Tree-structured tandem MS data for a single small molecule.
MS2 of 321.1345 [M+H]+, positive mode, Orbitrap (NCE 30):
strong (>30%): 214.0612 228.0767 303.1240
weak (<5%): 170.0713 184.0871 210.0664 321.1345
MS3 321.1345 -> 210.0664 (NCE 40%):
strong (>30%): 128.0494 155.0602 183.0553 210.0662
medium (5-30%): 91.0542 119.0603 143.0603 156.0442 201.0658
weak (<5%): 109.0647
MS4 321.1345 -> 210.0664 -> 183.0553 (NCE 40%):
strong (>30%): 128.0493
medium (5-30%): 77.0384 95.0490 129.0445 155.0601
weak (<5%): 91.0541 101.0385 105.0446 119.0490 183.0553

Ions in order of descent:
C18H17N4O2+ -(C6H9NO)-> C12H8N3O+ -(CHN)-> C11H7N2O+
formula	C18H16N4O2
smiles	Cc1ccc(NC(=O)c2[nH]cnc2C(=O)Nc2ccccc2)cc1
